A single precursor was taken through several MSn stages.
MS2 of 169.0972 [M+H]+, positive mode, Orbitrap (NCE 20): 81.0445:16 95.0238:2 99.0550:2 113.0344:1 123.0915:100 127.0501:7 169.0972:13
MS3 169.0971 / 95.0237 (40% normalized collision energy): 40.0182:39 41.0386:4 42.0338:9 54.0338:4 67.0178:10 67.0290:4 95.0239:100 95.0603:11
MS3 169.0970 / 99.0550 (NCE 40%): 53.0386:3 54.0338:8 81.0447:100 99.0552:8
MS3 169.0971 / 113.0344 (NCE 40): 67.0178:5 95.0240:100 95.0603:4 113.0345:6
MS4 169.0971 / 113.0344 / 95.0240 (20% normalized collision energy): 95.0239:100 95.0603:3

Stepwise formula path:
C8H13N2O2+, minus C4H10O gives C4H3N2O+
C8H13N2O2+, minus C4H6O gives C4H7N2O+
C8H13N2O2+, minus C4H8 gives C4H5N2O2+, minus H2O gives C4H3N2O+
{"formula": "C8H12N2O2", "smiles": "C(C(=O)O)c1ccn(C(C)C)n1"}
